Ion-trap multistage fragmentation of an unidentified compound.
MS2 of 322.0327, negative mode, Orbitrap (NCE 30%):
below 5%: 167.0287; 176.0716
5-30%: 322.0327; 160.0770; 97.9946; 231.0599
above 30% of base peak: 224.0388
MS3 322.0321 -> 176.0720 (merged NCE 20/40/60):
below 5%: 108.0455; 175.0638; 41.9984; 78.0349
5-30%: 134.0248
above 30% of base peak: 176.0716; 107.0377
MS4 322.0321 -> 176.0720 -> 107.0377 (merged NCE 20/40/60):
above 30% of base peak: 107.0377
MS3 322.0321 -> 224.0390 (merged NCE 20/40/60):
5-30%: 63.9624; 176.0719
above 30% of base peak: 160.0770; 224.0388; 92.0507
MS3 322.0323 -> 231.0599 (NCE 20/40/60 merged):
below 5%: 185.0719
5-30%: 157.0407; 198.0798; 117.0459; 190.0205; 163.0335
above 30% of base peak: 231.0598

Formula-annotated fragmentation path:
C13H12N3O3S2- -(C3H2N2S)-> C10H10NO3S-
1. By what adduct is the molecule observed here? [M-H]-
2. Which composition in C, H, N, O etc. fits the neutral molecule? C13H13N3O3S2
3. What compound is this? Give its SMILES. O=C(Nc1ccc(S(=O)(=O)Nc2nccs2)cc1)C1CC1
4. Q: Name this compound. N-[4-(1,3-thiazol-2-ylsulfamoyl)phenyl]cyclopropanecarboxamide
